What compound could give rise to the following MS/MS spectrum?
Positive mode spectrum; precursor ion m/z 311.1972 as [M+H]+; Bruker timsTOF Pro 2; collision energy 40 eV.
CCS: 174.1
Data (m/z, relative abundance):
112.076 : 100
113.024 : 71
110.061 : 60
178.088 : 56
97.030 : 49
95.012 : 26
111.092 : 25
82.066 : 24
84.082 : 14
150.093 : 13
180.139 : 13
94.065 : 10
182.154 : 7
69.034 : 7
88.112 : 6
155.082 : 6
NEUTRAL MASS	310.1893
PRECURSOR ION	C16H27N2O4+
FRAGMENTS	178.088 C10H12NO2+; 113.024 C5H5O3+; 112.076 C6H10NO+; 111.092 C6H11N2+; 110.061 C6H8NO+; 97.030 C5H5O2+; 95.012 C5H3O2+; 82.066 C5H8N+
DIAGNOSTIC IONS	84.082 = tetrahydropyridinium (piperidine type)
FORMULA	C16H26N2O4
RDBE	5
GROUPS	carboxylic acid; amide; piperidine
SMILES	C1CC1(C(=O)O)C(=O)N1CCC(C(=O)NC(C)C(C)C)CC1
NAME	1-{4-[(3-methylbutan-2-yl)carbamoyl]piperidine-1-carbonyl}cyclopropane-1-carboxylic acid
